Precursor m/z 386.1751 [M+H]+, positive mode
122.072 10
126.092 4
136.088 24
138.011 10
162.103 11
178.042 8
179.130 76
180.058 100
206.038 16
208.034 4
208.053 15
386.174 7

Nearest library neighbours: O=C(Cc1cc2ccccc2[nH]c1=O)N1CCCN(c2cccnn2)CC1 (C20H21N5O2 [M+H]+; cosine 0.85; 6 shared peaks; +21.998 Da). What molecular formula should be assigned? C20H24ClN5O. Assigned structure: O=C(C1CCN(c2ccccc2Cl)C1)N1CCCN(c2cccnn2)CC1. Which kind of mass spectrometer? Bruker timsTOF Pro 2. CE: 40 eV. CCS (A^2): 184.5.
